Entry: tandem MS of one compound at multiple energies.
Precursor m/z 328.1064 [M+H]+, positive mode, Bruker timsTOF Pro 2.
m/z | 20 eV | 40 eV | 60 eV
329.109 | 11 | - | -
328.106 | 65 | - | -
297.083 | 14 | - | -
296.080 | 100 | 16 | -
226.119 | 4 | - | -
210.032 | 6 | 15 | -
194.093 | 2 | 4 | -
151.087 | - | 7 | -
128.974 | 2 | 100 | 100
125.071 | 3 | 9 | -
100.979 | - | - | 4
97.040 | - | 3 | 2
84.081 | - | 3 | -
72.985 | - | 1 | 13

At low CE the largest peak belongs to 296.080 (C13H15ClN3O3+); by high CE, 128.974 (C5H2ClO2+) is largest.
{"fragments": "296.080 C13H15ClN3O3+; 210.032 C10H9ClNO2+; 128.974 C5H2ClO2+; 72.985 C3H2Cl+", "formula": "C14H18ClN3O4", "smiles": "COCCN1C(=O)NC2CN(C(=O)c3ccc(Cl)o3)CCC21", "name": "rac-(3aR,7aS)-5-(5-chlorofuran-2-carbonyl)-1-(2-methoxyethyl)-octahydro-1H-imidazo[4,5-c]pyridin-2-one"}
